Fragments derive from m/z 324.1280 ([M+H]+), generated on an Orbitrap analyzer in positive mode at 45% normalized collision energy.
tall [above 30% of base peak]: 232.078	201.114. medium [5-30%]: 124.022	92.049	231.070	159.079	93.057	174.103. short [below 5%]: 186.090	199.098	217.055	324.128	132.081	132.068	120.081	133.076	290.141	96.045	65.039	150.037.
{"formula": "C17H17N5S", "smiles": "Cc1ccc(N2CCn3c(SCc4ccccn4)nnc32)cc1"}
